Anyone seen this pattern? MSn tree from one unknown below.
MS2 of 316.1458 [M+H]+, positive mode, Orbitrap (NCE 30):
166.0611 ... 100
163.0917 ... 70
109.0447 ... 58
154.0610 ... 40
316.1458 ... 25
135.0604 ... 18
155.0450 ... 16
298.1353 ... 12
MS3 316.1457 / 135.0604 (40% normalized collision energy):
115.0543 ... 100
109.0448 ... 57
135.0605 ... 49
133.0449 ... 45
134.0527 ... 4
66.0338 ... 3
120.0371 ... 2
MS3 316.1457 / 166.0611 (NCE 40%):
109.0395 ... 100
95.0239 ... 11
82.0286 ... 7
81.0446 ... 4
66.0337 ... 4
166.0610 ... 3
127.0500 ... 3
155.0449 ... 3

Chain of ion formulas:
C17H19FN3O2+, minus C8H11N3O2 gives C9H8F+
C17H19FN3O2+, minus C10H11F gives C7H8N3O2+
Formula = C17H18FN3O2
Smiles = C1(Cc2cccc(F)c2)CCCN1C(=O)c1ccnc(OC)n1
